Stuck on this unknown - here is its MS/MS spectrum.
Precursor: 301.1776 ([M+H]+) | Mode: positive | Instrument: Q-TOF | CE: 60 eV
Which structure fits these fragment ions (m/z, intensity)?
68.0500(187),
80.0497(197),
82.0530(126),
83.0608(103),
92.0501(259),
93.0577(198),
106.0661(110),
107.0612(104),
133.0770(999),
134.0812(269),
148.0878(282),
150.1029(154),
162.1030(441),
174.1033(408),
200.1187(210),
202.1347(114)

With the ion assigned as [M+H]+, the free molecule has mass 301.1776 - 1.0073 = 300.1703.
Against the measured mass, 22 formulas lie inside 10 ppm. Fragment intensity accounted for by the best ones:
C15H20N6O +1.5 ppm, 94%
C12H21FN6O2 -2.3 ppm, 82%
C13H25N4O2P -4.0 ppm, 82%
C15H20N6O was retained as the molecular formula: +1.5 ppm, RDBE 9, best fragment agreement.
Fragment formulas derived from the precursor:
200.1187 C12H14N3+, loss of C3H7N3O
174.1033 C10H12N3+, loss of C5H9N3O
162.1030 C9H12N3+, loss of C6H9N3O
148.0878 C8H10N3+, loss of C7H11N3O
133.0770 C8H9N2+, loss of C7H12N4O
Structure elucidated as COC1CN(c2cc(C)nc(C3CC3)n2)CC1c1c[nH]nn1; its formula is C15H20N6O.
